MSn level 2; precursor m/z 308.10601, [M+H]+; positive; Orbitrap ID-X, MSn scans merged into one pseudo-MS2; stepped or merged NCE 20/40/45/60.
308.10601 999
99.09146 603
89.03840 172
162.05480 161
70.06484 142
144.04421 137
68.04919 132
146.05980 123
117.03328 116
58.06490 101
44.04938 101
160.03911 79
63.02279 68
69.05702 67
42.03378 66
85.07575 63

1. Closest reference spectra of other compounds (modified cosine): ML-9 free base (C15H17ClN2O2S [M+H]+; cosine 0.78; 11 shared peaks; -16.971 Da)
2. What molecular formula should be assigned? C14H17N3O3S
3. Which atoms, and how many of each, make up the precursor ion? C14H18N3O3S+
4. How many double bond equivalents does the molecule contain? 8
5. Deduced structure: O=c1[nH]ccc2c(S(=O)(=O)N3CCCNCC3)cccc12
6. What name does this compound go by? Hydroxyfasudil
